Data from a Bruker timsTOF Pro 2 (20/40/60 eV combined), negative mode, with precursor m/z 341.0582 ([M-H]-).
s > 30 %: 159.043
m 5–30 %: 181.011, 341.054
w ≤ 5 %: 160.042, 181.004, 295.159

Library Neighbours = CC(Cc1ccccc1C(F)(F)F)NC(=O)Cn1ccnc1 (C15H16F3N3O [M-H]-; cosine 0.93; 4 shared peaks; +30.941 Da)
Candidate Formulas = C11H19ClN2O6S (+0.7 ppm), C15H13F3N2O2S (+1.4 ppm), C13H15F4O4P (+3.1 ppm), C11H12FN6O4P (+3.8 ppm), C15H16F2N2OS2 (-5.1 ppm); 120 CHNOPSFCl formulas within 10 ppm
Formula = C15H13F3N2O2S
Rdbe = 9
Groups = amide, benzene ring, thiophene, trifluoromethyl
Name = 5-methyl-4-{2-[4-(trifluoromethyl)phenyl]acetamido}thiophene-2-carboxamide
Smiles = Cc1sc(C(N)=O)cc1NC(=O)Cc1ccc(C(F)(F)F)cc1
